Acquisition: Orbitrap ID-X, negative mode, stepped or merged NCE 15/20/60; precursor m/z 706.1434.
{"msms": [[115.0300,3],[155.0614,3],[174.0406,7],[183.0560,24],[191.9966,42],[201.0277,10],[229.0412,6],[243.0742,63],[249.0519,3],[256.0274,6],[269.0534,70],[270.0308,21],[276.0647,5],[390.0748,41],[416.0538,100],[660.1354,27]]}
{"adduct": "[M+HCOO]-", "formula": "C32H23ClF3N7O4", "smiles": "O=C(Nc1cccc(-c2nc(-c3ccc(NC(=O)c4cccnc4)cc3Cl)no2)c1)Nc1ccc(NC(=O)C2CC2)c(C(F)(F)F)c1", "name": "EGFR-IN-8"}
